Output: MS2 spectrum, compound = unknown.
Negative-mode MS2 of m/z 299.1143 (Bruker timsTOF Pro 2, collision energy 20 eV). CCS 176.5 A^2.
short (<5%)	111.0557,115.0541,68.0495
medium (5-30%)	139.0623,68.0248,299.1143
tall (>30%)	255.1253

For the [M-H]- case the neutral comes to 299.1143 + 1.0073 = 300.1216 Da.
Elemental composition C15H16N4O3 (-2.2 ppm, RDBE 10), picked from 36 formulas within 10 ppm.
Assigned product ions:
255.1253 C14H15N4O-, loss of carbon dioxide (CO2)
139.0623 C5H7N4O-, loss of C10H8O2
68.0248 C2H2N3-, loss of C13H13NO3
Annotated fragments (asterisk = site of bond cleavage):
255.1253 *C1CC(NC(=O)CCn2ccnn2)c2ccccc21
139.0623 *NC(=O)CCn1ccnn1
68.0248 *n1ccnn1
We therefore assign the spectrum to O=C(CCn1ccnn1)NC1CC(C(=O)O)c2ccccc21, a compound of formula C15H16N4O3.
